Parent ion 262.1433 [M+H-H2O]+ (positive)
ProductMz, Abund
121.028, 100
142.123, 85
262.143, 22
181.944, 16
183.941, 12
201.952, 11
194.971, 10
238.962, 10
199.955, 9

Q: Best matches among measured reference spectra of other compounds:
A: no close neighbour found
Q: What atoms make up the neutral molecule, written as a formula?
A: C15H21NO4
Q: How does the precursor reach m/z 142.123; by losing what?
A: C7H4O2
Q: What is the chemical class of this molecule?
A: Benzoic acids and derivatives
Q: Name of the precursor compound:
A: Salcaprozic acid
Q: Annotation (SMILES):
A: C(CCCCC(=O)O)CCNC(=O)c1ccccc1O
Q: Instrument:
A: Orbitrap ID-X
Q: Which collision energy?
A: NCE 15%
